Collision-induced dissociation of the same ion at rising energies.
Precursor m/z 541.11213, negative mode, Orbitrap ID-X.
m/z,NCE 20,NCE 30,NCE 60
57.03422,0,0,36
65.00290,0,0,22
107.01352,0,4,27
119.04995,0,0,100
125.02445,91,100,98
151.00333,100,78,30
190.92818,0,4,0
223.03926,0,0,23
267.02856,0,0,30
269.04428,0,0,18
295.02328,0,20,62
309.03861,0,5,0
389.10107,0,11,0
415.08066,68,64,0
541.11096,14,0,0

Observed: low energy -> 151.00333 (C7H3O4-) base peak; high energy -> 119.04995 (C8H7O-) base peak.
Q: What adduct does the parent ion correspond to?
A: [M-H]-
Q: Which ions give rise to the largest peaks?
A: 415.08066 C24H15O7-; 389.10107 C23H17O6-; 295.02328 C16H7O6-; 269.04428 C15H9O5-; 267.02856 C15H7O5-; 223.03926 C14H7O3-; 151.00333 C7H3O4-; 125.02445 C6H5O3-
Q: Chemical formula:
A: C30H22O10
Q: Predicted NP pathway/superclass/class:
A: Shikimates and Phenylpropanoids; Flavonoids
Q: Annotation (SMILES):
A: O=C1CC(c2ccc(O)cc2)Oc2c1c(O)cc(O)c2C1C(=O)c2c(O)cc(O)cc2OC1c1ccc(O)cc1
Q: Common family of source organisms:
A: Clusiaceae
